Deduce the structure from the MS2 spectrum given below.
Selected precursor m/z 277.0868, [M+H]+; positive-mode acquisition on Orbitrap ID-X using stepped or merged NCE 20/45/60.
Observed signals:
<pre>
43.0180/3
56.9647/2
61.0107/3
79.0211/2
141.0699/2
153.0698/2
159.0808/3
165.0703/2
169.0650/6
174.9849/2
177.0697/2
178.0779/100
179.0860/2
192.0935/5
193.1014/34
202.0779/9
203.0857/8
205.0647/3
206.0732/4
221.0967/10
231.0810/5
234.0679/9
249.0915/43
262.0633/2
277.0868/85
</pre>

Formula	C18H12O3
Groups	ketone; benzene ring; furan
Name	Tanshinone I
Smiles	Cc1coc2c1C(=O)C(=O)c1c-2ccc2c(C)cccc12
